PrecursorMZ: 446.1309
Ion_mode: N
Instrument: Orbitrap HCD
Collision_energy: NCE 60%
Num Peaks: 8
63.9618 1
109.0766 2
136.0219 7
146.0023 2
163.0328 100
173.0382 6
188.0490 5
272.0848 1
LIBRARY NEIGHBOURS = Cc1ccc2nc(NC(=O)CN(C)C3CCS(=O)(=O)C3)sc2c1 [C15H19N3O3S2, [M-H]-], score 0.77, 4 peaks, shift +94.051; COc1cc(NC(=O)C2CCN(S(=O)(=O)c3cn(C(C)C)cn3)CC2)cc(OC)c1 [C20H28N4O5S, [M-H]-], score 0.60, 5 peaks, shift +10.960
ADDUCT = [M-H]-
FORMULA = C20H25N5O3S2
FRAGMENTS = 188.0490 C6H10N3O2S-; 173.0382 C6H9N2O2S-; 163.0328 C8H7N2S-; 136.0219 C7H6NS-
NAME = N-(6-METHYL-1,3-BENZOTHIAZOL-2-YL)-1-{[1-(PROPAN-2-YL)-1H-IMIDAZOL-4-YL]SULFONYL}PIPERIDINE-4-CARBOXAMIDE
SMILES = Cc1ccc2nc(NC(=O)C3CCN(S(=O)(=O)c4cn(C(C)C)cn4)CC3)sc2c1
